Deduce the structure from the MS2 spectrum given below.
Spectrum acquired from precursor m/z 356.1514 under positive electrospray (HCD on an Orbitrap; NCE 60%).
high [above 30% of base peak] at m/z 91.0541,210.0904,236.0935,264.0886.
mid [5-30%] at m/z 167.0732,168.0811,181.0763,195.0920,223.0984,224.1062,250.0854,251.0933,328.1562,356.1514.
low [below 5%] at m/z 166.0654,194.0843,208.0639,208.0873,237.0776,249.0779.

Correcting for [M+H]+, the parent compound comes out at 356.1514 - 1.0073 = 355.1441 Da.
Filtering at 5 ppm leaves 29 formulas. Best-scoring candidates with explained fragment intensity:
C18H18FN5O2 -0.9 ppm, 99%
C21H17N5O +2.3 ppm, 100%
C17H22FNO6 +2.8 ppm, 85%
Most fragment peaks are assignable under C21H17N5O, so it is kept (+2.3 ppm, RDBE 16).
Consistent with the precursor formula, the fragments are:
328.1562 C20H18N5+, loss of carbon monoxide (CO)
264.0886 C14H10N5O+, loss of toluene (C7H8)
251.0933 C14H11N4O+, loss of C7H7N
250.0854 C14H10N4O+, loss of C7H8N
236.0935 C13H10N5+, loss of C8H8O
223.0984 C13H11N4+, loss of C8H7NO
91.0541 C7H7+, loss of C14H11N5O; benzyl/tropylium
Structural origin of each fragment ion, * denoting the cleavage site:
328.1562 *Nc1cc2[nH]nc(-c3ccncc3)c2cc1CN(*)Cc1ccccc1
264.0886 *N1Cc2cc3c(-c4ccncc4)n[nH]c3cc2NC1=O
251.0933 *Cc1cc2c(-c3ccncc3)n[nH]c2cc1NC(*)=O
250.0854 *Cc1cc2c(-c3ccncc3)n[nH]c2cc1NC(*)=O
The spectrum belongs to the C21H17N5O compound O=C1Nc2cc3[nH]nc(-c4ccncc4)c3cc2CN1Cc1ccccc1.
